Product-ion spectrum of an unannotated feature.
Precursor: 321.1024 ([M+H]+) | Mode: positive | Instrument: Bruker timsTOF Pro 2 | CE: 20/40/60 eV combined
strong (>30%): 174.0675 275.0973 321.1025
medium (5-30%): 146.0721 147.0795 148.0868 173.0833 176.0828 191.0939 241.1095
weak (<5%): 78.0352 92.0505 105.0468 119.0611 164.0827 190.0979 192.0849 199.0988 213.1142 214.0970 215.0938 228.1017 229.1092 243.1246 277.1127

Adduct [M+H]+ -> M = 321.1024 - 1.0073 = 320.0951 Da
Even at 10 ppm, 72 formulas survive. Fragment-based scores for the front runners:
C7H22ClN6O2PS 0.0 ppm, 93%
C9H11F3N8O2 -1.8 ppm, 94%
C14H16N4O3S +2.5 ppm, 97%
Peak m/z 243.1246 is consistent with C13H15N4O+, a subformula of C14H16N4O3S but not of C9H11F3N8O2.
Given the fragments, C14H16N4O3S is the most plausible formula (+2.5 ppm; RDBE 9).
Working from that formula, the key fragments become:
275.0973 C13H15N4OS+, loss of formic acid (or H2O + CO) (CH2O2)
241.1095 C13H13N4O+, loss of CH4O2S
199.0988 C11H11N4+, loss of C3H6O3S
191.0939 C9H11N4O+, loss of C5H6O2S
176.0828 C9H10N3O+, loss of C5H7NO2S
174.0675 C9H8N3O+, loss of C5H9NO2S
173.0833 C9H9N4+, loss of C5H8O3S
148.0868 C8H10N3+, loss of C6H7NO3S
146.0721 C8H8N3+, loss of C6H9NO3S
Cleavage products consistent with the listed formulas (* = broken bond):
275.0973 *C1(NC(=O)c2cnc3c(c2)c(C)nn3C)CCSC1
191.0939 *NC(=O)c1cnc2c(c1)c(C)nn2C
176.0828 *C(=O)c1cnc2c(c1)c(C)nn2C
174.0675 *C(=O)c1cnc2c(c1)c(C)nn2C
The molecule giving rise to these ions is C1SCCC1(NC(=O)c1cnc2c(c1)c(C)nn2C)C(=O)O (C14H16N4O3S).
